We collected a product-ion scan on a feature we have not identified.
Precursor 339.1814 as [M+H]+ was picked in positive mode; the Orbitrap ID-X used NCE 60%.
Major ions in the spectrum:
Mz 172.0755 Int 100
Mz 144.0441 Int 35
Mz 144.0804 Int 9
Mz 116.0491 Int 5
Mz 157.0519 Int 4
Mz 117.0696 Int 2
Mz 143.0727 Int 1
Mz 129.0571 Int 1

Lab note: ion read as [M+H]+, so M = 339.1814 - 1.0073 = 338.1741 Da.
5 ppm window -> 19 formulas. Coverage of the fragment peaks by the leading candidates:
C19H22N4O2 -0.5 ppm, 100%
C14H23ClN8 +2.1 ppm, 78%
C16H23FN4O3 -3.8 ppm, 100%
C12H19FN10O +4.1 ppm, 100%
Tie-break: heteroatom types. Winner C19H22N4O2 (-0.5 ppm, RDBE 11); runner-up C16H23FN4O3 needs more element kinds.
So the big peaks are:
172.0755 C11H10NO+, loss of C8H13N3O
144.0804 C10H10N+, loss of C9H13N3O2
144.0441 C9H6NO+, loss of C10H17N3O
116.0491 C8H6N+, loss of C11H17N3O2
Q: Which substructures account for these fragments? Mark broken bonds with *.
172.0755 *C(=O)c1cn(CC)c2ccccc12
144.0804 *c1cn(CC)c2ccccc12
144.0441 *C(=O)c1cn(*)c2ccccc12
116.0491 *c1cn(*)c2ccccc12
Hence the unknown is CCn1cc(C(=O)N2CCCC(c3nc(C)no3)C2)c2ccccc21, corresponding to C19H22N4O2.
